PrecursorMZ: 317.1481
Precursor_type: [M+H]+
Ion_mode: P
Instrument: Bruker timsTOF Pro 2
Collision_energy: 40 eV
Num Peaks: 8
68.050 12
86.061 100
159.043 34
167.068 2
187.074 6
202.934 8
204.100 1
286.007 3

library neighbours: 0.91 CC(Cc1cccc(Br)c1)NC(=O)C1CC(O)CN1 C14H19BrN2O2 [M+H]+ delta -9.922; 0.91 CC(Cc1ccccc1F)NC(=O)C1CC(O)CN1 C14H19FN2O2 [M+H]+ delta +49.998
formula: C15H19F3N2O2
smiles: FC(F)(F)c1ccc(CC(C)NC(=O)C2CC(O)CN2)cc1
name: 4-hydroxy-N-{1-[4-(trifluoromethyl)phenyl]propan-2-yl}pyrrolidine-2-carboxamide
